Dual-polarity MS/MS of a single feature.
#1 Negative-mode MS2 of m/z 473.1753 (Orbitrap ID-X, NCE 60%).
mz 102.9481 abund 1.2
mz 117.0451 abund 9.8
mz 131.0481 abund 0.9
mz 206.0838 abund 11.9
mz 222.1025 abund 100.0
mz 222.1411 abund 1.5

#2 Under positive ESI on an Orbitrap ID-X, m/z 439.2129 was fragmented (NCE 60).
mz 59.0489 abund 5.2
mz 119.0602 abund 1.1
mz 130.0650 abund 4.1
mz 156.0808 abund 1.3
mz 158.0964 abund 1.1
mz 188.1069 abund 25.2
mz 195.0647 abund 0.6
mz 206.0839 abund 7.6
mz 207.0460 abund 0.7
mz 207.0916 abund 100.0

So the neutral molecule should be 438.2059 from 473.1753 as [M+Cl]-; 438.2056 from 439.2129 as [M+H]+.
Formula	C27H26N4O2
Fragments	from the [M+H]+ precursor, 207.0916 C14H11N2+, 206.0839 C14H10N2+, 188.1069 C12H14NO+, 130.0650 C9H8N+, 59.0489 C3H7O+
Smiles	[nH]1c(C(NC(=O)Cc2cn(CCOC)c3ccccc23)c2ccccc2)nc2ccccc12
Name	N-[1H-benzimidazol-2-yl(phenyl)methyl]-2-[1-(2-methoxyethyl)-1H-indol-3-yl]acetamide
